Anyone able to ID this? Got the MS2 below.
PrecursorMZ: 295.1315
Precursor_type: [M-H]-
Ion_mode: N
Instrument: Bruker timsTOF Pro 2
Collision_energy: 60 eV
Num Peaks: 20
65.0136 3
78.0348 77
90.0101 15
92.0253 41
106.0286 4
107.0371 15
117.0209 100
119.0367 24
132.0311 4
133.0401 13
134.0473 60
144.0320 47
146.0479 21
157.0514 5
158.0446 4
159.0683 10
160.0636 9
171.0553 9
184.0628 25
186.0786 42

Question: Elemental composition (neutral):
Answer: C15H16N6O
Question: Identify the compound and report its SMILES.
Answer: c1(N2CCC(OCc3ccncc3)C2)ncnc2nc[nH]c12
